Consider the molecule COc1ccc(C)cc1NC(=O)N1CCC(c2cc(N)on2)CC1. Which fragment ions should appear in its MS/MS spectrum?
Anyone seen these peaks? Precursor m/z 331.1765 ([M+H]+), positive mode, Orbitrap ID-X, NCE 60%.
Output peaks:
[151.087,100%] C8H11N2O+
[123.092,28%] C7H11N2+
[67.054,23%] C5H7+
[94.065,20%] C6H8N+
[106.065,15%] C7H8N+
[84.080,13%] C5H10N+
[82.065,12%] C5H8N+
[80.049,9%] C5H6N+
[95.073,8%] C6H9N+
[79.054,8%] C6H7+
[95.060,7%] C5H7N2+
[56.049,7%] C3H6N+
